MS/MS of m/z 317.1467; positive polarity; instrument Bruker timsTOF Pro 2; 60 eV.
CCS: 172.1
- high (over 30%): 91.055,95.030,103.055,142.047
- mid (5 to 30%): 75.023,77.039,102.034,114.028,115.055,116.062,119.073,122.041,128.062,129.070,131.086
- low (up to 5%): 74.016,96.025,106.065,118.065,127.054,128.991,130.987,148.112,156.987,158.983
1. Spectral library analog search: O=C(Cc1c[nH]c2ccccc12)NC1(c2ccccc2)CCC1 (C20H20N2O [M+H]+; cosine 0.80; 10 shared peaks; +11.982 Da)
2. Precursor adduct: [M+H]+
3. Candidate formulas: C18H18F2N2O (+2.2 ppm), C11H24O10 (+7.8 ppm), C8H22FN6O4P (-9.5 ppm), C11H23F2N2O4P (+9.7 ppm); 41 CHNOPSFCl formulas within 10 ppm
4. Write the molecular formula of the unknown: C18H18F2N2O
5. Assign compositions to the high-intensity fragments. 142.047 C7H6F2N+; 131.086 C10H11+; 119.073 C8H9N+; 116.062 C9H8+; 115.055 C9H7+; 114.028 C6H4F2+; 91.055 C7H7+; 75.023 C6H3+
6. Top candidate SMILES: O=C(CNc1cc(F)ccc1F)NCC1(c2ccccc2)CC1
